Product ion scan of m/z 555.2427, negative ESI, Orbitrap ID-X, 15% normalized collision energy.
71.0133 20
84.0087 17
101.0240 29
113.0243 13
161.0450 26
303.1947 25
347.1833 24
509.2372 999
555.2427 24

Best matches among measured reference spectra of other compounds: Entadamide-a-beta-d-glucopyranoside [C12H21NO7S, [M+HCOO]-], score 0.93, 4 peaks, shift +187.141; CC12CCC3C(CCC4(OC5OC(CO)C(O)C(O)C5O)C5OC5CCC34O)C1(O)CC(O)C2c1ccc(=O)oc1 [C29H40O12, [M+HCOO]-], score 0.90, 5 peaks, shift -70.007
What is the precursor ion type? [M+HCOO]-
State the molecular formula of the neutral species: C26H38O10
Major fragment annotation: 509.2372 C26H37O10-
Losses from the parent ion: CH2O2 (formic acid from the adduct) to 509.2372
Report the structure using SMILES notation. C=C1CCC2C(C)(COC3OC(CO)C(O)C(O)C3O)C(O)CCC2(C)C1C(=O)CC1=CCOC1=O
